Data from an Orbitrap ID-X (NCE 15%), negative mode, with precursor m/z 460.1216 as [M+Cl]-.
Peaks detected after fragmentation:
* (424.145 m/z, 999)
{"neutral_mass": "425.1522", "precursor_ion": "C21H23ClN5O3S-", "fragments": "424.145 C21H22N5O3S-", "neutral_losses": "ClH (hydrogen chloride) to 424.145", "formula": "C21H23N5O3S", "rdbe": "13", "groups": "carboxylic acid; amide; benzene ring; piperidine; thiazole", "smiles": "O=C(c1cncs1)N1CCC(Cc2cn(CCc3ccccc3)nn2)(C(=O)O)CC1"}
